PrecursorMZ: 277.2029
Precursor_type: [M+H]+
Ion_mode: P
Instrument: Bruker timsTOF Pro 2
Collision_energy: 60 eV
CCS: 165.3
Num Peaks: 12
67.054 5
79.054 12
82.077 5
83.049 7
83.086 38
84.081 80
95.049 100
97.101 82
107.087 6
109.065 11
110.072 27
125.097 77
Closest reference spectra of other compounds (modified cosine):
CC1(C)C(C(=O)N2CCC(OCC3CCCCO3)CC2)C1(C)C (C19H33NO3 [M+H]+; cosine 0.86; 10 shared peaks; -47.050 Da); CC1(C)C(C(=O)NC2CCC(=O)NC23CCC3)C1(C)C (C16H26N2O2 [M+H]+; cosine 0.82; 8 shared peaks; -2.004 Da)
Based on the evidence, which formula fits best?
C15H24N4O
Please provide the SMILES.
CC1(C)C(C(=O)N2CCC(n3ccnn3)CC2)C1(C)C
